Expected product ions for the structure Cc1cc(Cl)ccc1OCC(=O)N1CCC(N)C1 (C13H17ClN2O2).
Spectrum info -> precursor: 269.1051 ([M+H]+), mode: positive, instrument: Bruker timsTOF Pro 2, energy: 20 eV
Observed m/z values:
(69.058,0.06);
(70.065,0.14);
(83.073,0.05);
(85.076,0.05);
(87.092,0.23);
(111.068,0.16);
(128.095,0.93);
(155.026,0.17);
(224.085,0.08);
(251.095,0.12);
(269.106,1.00)
